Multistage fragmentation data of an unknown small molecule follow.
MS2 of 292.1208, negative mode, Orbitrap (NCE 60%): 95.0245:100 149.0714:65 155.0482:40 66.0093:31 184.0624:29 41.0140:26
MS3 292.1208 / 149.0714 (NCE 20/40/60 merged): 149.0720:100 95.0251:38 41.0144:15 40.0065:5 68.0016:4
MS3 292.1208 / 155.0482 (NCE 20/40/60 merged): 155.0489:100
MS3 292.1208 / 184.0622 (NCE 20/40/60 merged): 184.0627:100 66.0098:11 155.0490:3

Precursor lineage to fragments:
C16H14N5O-, minus C8H5N3 gives C8H9N2O-
C16H14N5O-, minus C7H8O gives C9H6N5-
1. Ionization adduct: [M-H]-
2. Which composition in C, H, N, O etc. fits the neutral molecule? C16H15N5O
3. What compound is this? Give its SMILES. c1ccc(-c2n[nH]nc2-c2noc(C3CC4(CC4)C3)n2)cc1
